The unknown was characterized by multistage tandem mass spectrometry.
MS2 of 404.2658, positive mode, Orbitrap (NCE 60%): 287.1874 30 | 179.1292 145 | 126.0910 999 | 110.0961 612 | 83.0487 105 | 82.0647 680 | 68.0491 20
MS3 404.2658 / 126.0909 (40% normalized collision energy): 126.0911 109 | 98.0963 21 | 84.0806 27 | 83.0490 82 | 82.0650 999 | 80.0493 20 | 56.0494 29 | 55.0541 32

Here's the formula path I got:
C21H34N5O3+, minus C14H22N4O2 gives C7H12NO+
1. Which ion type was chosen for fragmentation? [M+H]+
2. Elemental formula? C21H33N5O3
3. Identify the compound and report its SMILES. CC(C)(C)OC(=O)N1CCC(CC(=O)N2C3CCC2CC(n2cncn2)C3)CC1
